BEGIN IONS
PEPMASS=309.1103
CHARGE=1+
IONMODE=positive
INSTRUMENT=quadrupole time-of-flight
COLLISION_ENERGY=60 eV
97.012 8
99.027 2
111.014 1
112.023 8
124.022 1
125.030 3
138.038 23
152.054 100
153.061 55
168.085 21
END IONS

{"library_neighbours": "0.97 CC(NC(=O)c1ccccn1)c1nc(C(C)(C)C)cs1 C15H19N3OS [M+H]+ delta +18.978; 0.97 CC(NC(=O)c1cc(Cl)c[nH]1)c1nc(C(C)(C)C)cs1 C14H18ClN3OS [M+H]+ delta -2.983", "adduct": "[M+H]+", "formula": "C15H20N2OS2", "smiles": "CC(NC(=O)Cc1cccs1)c1nc(C(C)(C)C)cs1"}
